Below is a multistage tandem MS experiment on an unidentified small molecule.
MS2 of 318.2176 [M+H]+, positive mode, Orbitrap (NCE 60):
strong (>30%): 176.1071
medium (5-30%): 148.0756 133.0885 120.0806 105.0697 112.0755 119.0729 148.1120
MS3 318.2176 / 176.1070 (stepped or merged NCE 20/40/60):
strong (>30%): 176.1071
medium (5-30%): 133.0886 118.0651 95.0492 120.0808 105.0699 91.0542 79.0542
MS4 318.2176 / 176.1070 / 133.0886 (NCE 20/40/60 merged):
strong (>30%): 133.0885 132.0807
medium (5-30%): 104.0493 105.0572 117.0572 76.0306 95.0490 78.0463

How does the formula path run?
C18H28N3O2+, minus C7H14N2O gives C11H14NO+, minus C2H3O gives C9H11N+
Formula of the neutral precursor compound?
C18H27N3O2
Translate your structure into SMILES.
C1OCCN2CCN(C(=O)c3ccc(N(CC)CC)cc3)CC12
